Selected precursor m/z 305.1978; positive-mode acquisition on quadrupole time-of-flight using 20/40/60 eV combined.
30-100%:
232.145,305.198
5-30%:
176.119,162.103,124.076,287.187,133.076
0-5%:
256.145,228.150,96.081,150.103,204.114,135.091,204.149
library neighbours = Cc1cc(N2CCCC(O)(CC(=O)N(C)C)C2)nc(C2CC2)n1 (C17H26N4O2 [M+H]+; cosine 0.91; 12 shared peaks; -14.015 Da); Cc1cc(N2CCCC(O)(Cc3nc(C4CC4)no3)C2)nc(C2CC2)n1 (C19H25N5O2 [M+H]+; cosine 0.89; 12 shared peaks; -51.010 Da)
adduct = [M+H]+
formula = C16H24N4O2
fragments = 287.187 C16H23N4O+, 256.145 C15H18N3O+, 232.145 C13H18N3O+, 228.150 C14H18N3+, 176.119 C10H14N3+, 162.103 C9H12N3+, 133.076 C8H9N2+, 124.076 C7H10NO+
neutral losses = H2O (water) to 287.187
smiles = C1CN(c2cc(C)nc(C3CC3)n2)CC(O)(CC(=O)NC)C1
